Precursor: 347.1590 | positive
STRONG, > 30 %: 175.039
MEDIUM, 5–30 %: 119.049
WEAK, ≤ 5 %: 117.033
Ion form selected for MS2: [M+H]+. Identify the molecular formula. C18H22N2O5. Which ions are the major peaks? 175.039 C10H7O3+, 119.049 C8H7O+. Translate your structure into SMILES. COC(=O)N1CCC(CNC(=O)c2cc3cccc(OC)c3o2)CC1. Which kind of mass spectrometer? Orbitrap ID-X. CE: NCE 60%.
